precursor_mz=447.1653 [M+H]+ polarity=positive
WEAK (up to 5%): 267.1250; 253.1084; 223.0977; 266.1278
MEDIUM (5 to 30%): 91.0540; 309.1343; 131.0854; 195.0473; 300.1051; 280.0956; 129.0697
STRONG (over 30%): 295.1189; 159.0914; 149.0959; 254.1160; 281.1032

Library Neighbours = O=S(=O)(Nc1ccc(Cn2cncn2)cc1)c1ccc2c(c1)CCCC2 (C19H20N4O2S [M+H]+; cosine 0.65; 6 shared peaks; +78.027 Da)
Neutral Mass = 446.1590
Formula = C24H22N4O5
Precursor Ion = C24H23N4O5+
Fragments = 309.1343 C17H17N4O2+; 295.1189 C16H15N4O2+; 281.1032 C15H13N4O2+; 254.1160 C16H16NO2+; 91.0540 C7H7+
Smiles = COc1ccc2nc(-c3ccc(C)c(NC(=O)C(C)Oc4ccc5c(c4)OCO5)c3)cn2n1
Instrument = Orbitrap ID-X
Collision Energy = 60% (normalized)
